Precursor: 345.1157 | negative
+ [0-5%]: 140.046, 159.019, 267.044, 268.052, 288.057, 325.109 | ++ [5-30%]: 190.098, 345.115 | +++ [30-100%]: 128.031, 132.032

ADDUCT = [M-H]-
FORMULA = C17H16F2N4O2
FRAGMENTS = 190.098 C10H12N3O-; 132.032 C7H4N2O-; 128.031 C6H4F2N-
SMILES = CN(C)Cc1noc2ccc(NC(=O)Nc3c(F)cccc3F)cc12
INSTRUMENT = Orbitrap ID-X
COLLISION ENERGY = NCE 15%
